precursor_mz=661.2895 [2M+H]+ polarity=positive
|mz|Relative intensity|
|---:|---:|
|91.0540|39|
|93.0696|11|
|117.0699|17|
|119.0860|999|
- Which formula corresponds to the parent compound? C18H22N2O2S
- Assign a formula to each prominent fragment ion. 119.0860 C9H11+, 91.0540 C7H7+
- Connectivity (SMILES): Cc1ccc(CNc2cccc(S(=O)(=O)NC3CC3)c2)cc1C
- Which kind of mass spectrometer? Bruker timsTOF Pro 2
- CE: 60 eV
- Collision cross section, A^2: 245.7
